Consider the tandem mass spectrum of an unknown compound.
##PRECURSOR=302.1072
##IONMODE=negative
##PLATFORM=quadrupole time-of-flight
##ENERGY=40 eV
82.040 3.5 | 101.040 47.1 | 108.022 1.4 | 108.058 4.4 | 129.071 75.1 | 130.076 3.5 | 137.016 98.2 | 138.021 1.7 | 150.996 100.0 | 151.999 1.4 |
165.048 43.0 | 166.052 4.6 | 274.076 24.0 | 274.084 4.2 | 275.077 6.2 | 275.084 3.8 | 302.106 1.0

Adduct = [M-H]-
Formula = C16H18ClN3O
Smiles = CCn1nccc1NC(=O)C1(c2ccc(Cl)cc2)CCC1
Name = 1-(4-chlorophenyl)-N-(1-ethyl-1H-pyrazol-5-yl)cyclobutane-1-carboxamide
